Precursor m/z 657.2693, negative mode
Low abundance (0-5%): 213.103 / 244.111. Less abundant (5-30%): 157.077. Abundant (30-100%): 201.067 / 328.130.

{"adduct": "[2M-H]-", "formula": "C17H19N3O4", "smiles": "Cc1nn(-c2ccccc2)cc1C(=O)N1CCOC(CC(=O)O)C1", "instrument": "Bruker timsTOF Pro 2", "collision_energy": "stepped 20/40/60 eV", "ccs": "242.7"}
